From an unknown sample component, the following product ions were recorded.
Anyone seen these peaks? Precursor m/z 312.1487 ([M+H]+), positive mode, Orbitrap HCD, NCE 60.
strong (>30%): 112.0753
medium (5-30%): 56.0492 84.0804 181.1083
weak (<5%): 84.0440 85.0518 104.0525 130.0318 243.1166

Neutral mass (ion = [M+H]+): 312.1487 - 1.0073 = 311.1414 Da.
14 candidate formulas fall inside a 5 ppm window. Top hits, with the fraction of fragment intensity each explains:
C13H21N5O2S -0.6 ppm, 100%
C12H23ClFN3O3 +0.7 ppm, 89%
C11H23FN3O4P +1.3 ppm, 89%
C12H25NO6S +3.7 ppm, 92%
C10H22FN5O3S -4.2 ppm, 93%
The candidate C13H21N5O2S wins on explained fragment intensity; error -0.6 ppm, RDBE 6.
Reading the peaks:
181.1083 C8H13N4O+, loss of C5H9NOS
112.0753 C6H10NO+, loss of C7H12N4OS
104.0525 C4H10NS+, loss of C9H12N4O2
84.0804 C5H10N+, loss of C8H12N4O2S
56.0492 C3H6N+, loss of C10H16N4O2S
Interpreted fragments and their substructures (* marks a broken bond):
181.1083 *C1CN(CCn2nccn2)CCO1
112.0753 *CCN1CCOC(*)C1
104.0525 *N1CCSCC1
The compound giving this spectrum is 2-(thiomorpholine-4-carbonyl)-4-[2-(2H-1,2,3-triazol-2-yl)ethyl]morpholine, C13H21N5O2S, SMILES c1cnn(CCN2CCOC(C(=O)N3CCSCC3)C2)n1.
